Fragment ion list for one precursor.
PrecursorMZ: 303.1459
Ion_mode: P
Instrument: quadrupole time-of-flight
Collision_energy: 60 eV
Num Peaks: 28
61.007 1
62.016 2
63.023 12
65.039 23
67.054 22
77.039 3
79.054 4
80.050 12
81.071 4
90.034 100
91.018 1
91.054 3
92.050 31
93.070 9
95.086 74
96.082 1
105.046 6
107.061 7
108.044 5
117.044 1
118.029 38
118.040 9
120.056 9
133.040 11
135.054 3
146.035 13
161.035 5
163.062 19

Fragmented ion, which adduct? [M+H]+
What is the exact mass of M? 302.1379
Lost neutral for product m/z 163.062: C8H12O2
What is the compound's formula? C15H18N4O3
Ring/double-bond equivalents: 9
What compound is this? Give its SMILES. CC1(NC(=O)c2ccc3[nH]nnc3c2)CCCCC1C(=O)O
So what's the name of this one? 2-(1H-1,2,3-benzotriazole-5-amido)-2-methylcyclohexane-1-carboxylic acid
